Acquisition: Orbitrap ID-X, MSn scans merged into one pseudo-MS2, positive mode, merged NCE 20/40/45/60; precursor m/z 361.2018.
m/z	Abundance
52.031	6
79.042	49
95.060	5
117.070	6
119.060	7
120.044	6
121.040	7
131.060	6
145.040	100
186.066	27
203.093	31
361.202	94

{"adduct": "[M+H]+", "formula": "C22H24N4O", "precursor_ion": "C22H25N4O+", "fragments": "203.093 C10H11N4O+, 186.066 C10H8N3O+, 117.070 C9H9+, 79.042 C5H5N+", "smiles": "c1cc(-n2ncc(C(=O)NC(C)c3ccc4c(c3)CCCC4)c2C)ccn1"}
